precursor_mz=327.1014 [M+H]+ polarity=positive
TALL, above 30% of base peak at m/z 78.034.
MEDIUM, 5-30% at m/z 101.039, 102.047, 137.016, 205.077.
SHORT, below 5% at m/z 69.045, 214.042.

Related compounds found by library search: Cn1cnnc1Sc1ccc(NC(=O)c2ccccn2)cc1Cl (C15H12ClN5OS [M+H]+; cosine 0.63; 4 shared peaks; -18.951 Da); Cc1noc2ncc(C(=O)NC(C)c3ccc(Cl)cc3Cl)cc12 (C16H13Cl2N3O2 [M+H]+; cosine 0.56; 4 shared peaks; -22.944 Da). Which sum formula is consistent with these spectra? C17H15ClN4O. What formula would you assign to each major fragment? 205.077 C14H9N2+; 137.016 C8H6Cl+; 102.047 C8H6+; 101.039 C8H5+; 78.034 C5H4N+. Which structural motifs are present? amide; benzene ring; pyridine; imidazole; aryl chloride. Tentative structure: O=C(NCC(c1ccc(Cl)cc1)n1ccnc1)c1ccccn1. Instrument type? Bruker timsTOF Pro 2. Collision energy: 60 eV. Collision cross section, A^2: 179.1.
